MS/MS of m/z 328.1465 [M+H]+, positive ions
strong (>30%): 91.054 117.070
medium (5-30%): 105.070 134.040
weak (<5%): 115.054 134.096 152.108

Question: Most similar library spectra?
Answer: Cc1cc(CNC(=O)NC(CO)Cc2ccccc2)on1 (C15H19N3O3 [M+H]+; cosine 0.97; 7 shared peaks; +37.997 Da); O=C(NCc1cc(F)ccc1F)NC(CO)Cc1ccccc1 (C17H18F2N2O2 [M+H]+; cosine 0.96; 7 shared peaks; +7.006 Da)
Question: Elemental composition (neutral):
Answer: C18H18FN3O2
Question: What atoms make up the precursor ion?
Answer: C18H19FN3O2+
Question: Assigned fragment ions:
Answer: 117.070 C9H9+; 105.070 C8H9+; 91.054 C7H7+
Question: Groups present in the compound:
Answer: alcohol; nitrile; urea; benzene ring; aryl fluoride
Question: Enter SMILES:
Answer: N(Cc1cc(C#N)ccc1F)C(=O)NC(CO)Cc1ccccc1
Question: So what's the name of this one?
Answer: 1-[(5-cyano-2-fluorophenyl)methyl]-3-(1-hydroxy-3-phenylpropan-2-yl)urea
Question: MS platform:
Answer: Bruker timsTOF Pro 2
Question: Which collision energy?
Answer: 40 eV
Question: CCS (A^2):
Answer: 176.2
